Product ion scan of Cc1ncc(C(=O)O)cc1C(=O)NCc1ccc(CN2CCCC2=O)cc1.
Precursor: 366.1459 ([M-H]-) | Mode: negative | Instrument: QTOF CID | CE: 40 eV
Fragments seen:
84.0456/1000[C4H6NO-] 92.0509/480[C6H6N-] 237.1039/427[C15H13N2O-] 135.0560/345[C7H7N2O-] 186.0916/65[C12H12NO-] 144.0484/37
CCS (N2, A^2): 187.2
